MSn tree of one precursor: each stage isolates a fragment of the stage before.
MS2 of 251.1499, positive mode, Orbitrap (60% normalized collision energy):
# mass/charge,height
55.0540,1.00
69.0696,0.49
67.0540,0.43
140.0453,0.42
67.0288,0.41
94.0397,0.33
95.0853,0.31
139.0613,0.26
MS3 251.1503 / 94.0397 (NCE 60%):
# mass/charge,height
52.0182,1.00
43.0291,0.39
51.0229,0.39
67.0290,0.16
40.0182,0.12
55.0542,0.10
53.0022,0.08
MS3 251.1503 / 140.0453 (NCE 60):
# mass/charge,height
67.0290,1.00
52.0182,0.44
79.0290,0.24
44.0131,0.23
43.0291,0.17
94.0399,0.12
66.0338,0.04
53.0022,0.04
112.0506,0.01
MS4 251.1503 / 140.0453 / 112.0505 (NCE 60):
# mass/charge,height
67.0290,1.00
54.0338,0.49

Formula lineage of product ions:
C12H19N4O2+, minus C8H15NO2 gives C4H4N3+
adduct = [M+H]+
formula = C12H18N4O2
smiles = CC(Nc1ccc(C(N)=O)nn1)C1CCOCC1
